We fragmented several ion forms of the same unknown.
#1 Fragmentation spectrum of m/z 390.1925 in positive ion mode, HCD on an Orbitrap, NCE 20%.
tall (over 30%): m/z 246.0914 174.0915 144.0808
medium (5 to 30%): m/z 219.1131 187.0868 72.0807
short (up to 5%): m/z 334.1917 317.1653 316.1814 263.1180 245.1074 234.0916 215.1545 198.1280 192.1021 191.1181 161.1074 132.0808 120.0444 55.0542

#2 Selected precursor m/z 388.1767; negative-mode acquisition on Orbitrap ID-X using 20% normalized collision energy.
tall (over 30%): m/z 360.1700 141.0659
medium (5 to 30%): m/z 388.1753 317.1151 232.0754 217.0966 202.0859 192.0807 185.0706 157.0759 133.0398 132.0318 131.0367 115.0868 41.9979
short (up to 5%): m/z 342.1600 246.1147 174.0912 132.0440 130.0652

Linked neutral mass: 389.1852 from 390.1925 as [M+H]+; 389.1840 from 388.1767 as [M-H]-
formula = C22H23N5O2
fragments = from the [M-H]- precursor, 157.0759 C10H9N2-; 130.0652 C9H8N-; 41.9979 CNO-
class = Organoheterocyclic compounds > Benzo-1,2,3-triazines
smiles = CC(C)C(C(=O)NCCc1c[nH]c2ccccc12)n1nnc2ccccc2c1=O
name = EiM07-17983
